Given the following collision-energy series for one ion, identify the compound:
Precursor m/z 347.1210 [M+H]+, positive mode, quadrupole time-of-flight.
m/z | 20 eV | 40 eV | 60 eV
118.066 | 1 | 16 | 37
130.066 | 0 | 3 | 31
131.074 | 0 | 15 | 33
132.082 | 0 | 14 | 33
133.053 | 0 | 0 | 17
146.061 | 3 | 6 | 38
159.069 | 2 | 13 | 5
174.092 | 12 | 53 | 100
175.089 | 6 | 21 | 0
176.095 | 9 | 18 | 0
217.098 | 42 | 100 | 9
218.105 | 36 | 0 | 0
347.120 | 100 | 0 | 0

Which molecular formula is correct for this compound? C18H16F2N2O3
Structure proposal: NC(=O)c1cccc2c1CCCN2C(=O)COc1ccc(F)cc1F
